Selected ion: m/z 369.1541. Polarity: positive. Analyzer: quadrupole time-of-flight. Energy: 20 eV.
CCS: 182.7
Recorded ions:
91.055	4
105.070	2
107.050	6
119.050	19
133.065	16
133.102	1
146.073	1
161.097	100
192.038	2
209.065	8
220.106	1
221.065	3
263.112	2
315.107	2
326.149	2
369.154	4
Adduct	[M+H]+
Neutral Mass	368.1460
Precursor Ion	C17H20F3N4O2+
Fragments	221.065 C7H8F3N4O+, 209.065 C6H8F3N4O+
Formula	C17H19F3N4O2
Rdbe	9
Groups	urea; benzene ring; pyrazole; trifluoromethyl
Smiles	O=C(NCc1ccccc1OC1CCC1)Nc1ccn(CC(F)(F)F)n1
